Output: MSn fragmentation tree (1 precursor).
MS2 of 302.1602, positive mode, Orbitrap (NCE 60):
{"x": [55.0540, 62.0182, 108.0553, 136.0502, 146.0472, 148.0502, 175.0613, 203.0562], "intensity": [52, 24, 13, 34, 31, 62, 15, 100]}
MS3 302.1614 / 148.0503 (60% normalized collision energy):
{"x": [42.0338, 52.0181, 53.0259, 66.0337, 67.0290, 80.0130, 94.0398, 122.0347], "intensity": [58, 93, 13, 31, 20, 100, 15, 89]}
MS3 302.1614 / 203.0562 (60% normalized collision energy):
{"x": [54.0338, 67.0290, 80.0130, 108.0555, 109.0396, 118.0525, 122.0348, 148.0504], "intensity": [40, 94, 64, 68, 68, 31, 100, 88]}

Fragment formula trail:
C15H20N5O2+, minus C8H14N2O gives C7H6N3O+
C15H20N5O2+, minus C6H13N gives C9H7N4O2+
1. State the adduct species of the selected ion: [M+H]+
2. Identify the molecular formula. C15H19N5O2
3. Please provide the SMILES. CCOc1ccc(-n2ncc(C(=O)N3CCCC3)c2C)nn1
